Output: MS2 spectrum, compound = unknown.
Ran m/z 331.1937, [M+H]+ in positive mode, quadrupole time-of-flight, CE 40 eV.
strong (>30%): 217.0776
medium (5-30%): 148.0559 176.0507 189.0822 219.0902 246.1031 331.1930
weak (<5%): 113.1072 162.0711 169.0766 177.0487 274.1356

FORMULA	C18H23FN4O
GROUPS	amide, secondary amine, benzene ring, piperazine, pyrazole, aryl fluoride
SMILES	CC1CN(C(=O)c2ccc(-n3nc(C)cc3C)c(F)c2)CC(C)N1
